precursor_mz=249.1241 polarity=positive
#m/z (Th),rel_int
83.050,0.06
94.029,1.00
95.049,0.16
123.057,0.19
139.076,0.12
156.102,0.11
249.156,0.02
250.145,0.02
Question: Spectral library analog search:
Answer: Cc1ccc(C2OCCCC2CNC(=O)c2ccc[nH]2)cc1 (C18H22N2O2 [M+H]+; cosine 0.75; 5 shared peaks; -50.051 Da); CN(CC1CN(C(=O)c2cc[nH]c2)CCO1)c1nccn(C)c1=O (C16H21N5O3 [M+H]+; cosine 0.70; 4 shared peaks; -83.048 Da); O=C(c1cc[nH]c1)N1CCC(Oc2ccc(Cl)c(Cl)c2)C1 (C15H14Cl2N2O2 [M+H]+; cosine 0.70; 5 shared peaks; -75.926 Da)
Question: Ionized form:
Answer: [M+H-H2O]+
Question: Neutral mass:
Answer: 266.1267
Question: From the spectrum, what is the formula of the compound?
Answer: C13H18N2O4
Question: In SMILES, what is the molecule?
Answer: C(NC(=O)c1ccc[nH]1)C(C(=O)O)C1CCOCC1
Question: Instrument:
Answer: Bruker timsTOF Pro 2
Question: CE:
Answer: 20 eV
Question: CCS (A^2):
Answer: 161.2
